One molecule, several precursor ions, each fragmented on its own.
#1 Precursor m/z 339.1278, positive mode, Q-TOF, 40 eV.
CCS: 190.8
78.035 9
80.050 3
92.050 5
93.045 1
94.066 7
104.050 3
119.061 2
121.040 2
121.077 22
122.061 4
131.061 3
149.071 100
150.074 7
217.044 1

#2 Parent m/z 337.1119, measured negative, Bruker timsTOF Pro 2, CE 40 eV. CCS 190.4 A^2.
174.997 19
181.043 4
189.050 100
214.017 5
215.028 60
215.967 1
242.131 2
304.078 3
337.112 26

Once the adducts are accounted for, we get 338.1205 from 339.1278 as [M+H]+, 338.1192 from 337.1119 as [M-H]-.
Assigned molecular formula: C18H18N4OS
Which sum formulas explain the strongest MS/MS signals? from the [M-H]- precursor, 215.028 C11H7N2OS-; 189.050 C10H9N2S-; 174.997 C8H3N2OS-
Compound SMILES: CN(C)c1ncccc1C(=O)Nc1ccc2nc(C3CC3)sc2c1
What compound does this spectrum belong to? N-(2-cyclopropyl-1,3-benzothiazol-6-yl)-2-(dimethylamino)pyridine-3-carboxamide
